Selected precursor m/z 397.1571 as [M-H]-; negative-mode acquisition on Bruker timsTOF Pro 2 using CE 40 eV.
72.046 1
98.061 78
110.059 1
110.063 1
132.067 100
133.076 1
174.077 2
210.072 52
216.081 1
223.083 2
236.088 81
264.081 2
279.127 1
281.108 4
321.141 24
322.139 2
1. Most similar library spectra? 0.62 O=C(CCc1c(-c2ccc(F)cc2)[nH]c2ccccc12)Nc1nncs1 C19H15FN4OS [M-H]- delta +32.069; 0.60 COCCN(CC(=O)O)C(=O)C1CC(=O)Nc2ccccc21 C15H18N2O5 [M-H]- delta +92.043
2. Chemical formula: C22H23FN2O4
3. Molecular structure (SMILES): COCC(C)(NC(=O)CCc1c(-c2ccc(F)cc2)[nH]c2ccccc12)C(=O)O
4. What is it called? 2-{3-[2-(4-fluorophenyl)-1H-indol-3-yl]propanamido}-3-methoxy-2-methylpropanoic acid
